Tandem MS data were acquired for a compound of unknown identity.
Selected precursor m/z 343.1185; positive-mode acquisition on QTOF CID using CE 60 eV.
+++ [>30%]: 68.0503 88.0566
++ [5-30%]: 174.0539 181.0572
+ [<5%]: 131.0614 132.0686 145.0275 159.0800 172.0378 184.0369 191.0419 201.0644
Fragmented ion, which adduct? [M+H]+
Which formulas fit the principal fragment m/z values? 191.0419 C10H5F2N2+, 88.0566 C4H7FN+, 68.0503 C4H6N+
Predicted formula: C15H14F4N4O
Functional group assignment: amide, secondary amine, benzene ring, pyrrolidine, pyrazole, trifluoromethyl
SMILES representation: N(C(=O)C1CC(F)CN1)c1cnn(-c2ccc(C(F)(F)F)cc2)c1
